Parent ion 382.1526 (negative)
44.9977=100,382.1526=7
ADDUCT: [M+HCOO]-
NEUTRAL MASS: 337.1557
CANDIDATE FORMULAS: C12H25Cl2N7 (-1.3 ppm), C18H19N5O2 (+1.5 ppm), C15H20FN5O3 (-1.8 ppm), C17H24ClN3O2 (-3.9 ppm); 19 CHNOPSFCl formulas within 5 ppm
FORMULA: C17H24ClN3O2
RDBE: 7
SMILES: O=C(NCc1ccc(Cl)cc1)NC1CCN(C2CCOCC2)C1
NAME: 1-[(4-Chlorophenyl)methyl]-3-[1-(oxan-4-yl)pyrrolidin-3-yl]urea
INSTRUMENT: Orbitrap ID-X
COLLISION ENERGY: NCE 15/20/60 merged
